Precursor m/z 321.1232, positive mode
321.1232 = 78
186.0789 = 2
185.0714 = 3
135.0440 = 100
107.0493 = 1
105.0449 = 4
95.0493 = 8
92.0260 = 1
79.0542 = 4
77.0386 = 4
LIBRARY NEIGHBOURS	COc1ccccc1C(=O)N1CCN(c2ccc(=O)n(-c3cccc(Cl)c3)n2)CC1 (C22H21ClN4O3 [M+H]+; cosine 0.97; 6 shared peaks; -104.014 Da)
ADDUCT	[M+H]+
CANDIDATE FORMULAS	C19H16N2O3 (-0.5 ppm), C11H20N4O5S (+1.5 ppm), C15H20F3O2P (+1.9 ppm), C12H16N8OS (-2.7 ppm); 29 CHNOPSFCl formulas within 5 ppm
FORMULA	C19H16N2O3
DIAGNOSTIC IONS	135.0440 = methylenedioxybenzyl or methoxybenzoyl; 77.0386 = phenyl
CLASS	Isoquinolines and derivatives / Isoquinolones and derivatives
SMILES	c1cccc2c(=O)n3c(cc12)N(C(=O)c1ccccc1OC)CC3
INSTRUMENT	Orbitrap ID-X
COLLISION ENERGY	merged NCE 20/45/60
